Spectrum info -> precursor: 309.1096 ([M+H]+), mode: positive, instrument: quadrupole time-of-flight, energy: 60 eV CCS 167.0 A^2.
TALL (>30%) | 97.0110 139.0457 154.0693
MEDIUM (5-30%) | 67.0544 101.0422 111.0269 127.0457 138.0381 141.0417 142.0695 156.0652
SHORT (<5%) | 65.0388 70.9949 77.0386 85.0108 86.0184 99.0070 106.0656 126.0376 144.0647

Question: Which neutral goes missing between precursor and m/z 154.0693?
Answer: C7H9NOS
Question: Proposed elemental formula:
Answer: C15H20N2OS2
Question: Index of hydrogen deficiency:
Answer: 7
Question: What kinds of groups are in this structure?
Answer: amide; thiophene; thiazole
Question: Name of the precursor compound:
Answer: N-[2-(4-ethyl-5-methyl-1,3-thiazol-2-yl)ethyl]-3-(thiophen-3-yl)propanamide
Question: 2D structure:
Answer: s1c(CCNC(=O)CCc2ccsc2)nc(CC)c1C
